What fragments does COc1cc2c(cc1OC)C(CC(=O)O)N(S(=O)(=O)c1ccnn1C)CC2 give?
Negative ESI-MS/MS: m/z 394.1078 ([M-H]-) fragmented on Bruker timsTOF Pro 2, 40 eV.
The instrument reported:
{"data": [[350.119,26],[320.071,3],[162.069,78],[160.019,41],[147.045,100],[146.037,4],[145.008,36],[81.046,20]]}
Collision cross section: 191.9
